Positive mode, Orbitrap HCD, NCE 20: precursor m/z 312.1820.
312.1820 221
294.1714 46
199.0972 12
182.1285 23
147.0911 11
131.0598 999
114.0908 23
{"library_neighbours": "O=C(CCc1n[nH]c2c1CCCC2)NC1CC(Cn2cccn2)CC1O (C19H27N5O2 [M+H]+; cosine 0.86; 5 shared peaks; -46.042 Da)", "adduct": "[M+H]+", "candidate_formulas": "C17H21N5O (+0.4 ppm), C17H29NS2 (+1.9 ppm), C9H25N7O3S (+2.5 ppm), C16H25NO5 (+4.7 ppm); 10 CHNOPSFCl formulas within 5 ppm", "formula": "C17H21N5O", "rdbe": "10", "smiles": "OC1CC(Cn2cccn2)CC1NCc1cccc2cn[nH]c12"}
